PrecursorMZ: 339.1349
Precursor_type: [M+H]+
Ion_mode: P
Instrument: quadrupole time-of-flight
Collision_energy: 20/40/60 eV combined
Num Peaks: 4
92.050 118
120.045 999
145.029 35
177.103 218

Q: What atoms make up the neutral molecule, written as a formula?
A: C19H18N2O4
Q: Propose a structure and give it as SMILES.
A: O=C(NCCCO)c1ccc(NC(=O)c2coc3ccccc23)cc1
